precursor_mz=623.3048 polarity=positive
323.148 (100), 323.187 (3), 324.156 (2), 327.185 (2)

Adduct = [2M+Na]+
Formula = C16H20N4O2
Precursor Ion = C32H40N8NaO4+
Instrument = Bruker timsTOF Pro 2
Collision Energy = 20 eV
Ccs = 238.5
